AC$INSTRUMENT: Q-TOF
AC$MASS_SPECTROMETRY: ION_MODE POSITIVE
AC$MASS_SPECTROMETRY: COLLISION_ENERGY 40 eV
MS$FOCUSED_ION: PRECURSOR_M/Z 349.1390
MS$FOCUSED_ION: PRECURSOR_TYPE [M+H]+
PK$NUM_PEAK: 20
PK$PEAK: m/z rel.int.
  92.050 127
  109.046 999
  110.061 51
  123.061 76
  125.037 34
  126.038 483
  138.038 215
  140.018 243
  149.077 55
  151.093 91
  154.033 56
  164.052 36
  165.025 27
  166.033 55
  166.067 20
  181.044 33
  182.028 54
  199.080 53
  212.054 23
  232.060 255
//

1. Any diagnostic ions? 109.046 = fluorobenzyl
2. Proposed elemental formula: C18H21FN2O2S
3. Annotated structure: Cc1ccc(S(=O)CC(=O)NC(c2ccc(F)cc2)C(C)C)nc1
